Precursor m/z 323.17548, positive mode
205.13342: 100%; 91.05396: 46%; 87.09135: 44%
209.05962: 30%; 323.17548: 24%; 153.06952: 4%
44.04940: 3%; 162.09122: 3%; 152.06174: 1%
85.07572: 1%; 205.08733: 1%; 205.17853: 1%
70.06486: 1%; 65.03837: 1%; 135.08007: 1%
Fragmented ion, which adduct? [M+H]+. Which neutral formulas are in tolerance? C20H22N2O2 (+0.2 ppm), C15H25F3N2S (-2.6 ppm), C17H23FN2O3 (-3.3 ppm), C18H27O3P (-4.9 ppm); 14 CHNOPSFCl formulas within 5 ppm. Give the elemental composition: C20H22N2O2. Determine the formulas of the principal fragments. 205.13342 C12H17N2O+, 91.05396 C7H7+, 87.09135 C4H11N2+. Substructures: amide; benzene ring; piperazine. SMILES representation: c1ccccc1CC(=O)N1CCN(C(=O)Cc2ccccc2)CC1. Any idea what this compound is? 1,4-bis(phenylacetyl)piperazine. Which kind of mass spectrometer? Orbitrap ID-X. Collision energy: stepped or merged NCE 20/30/60.
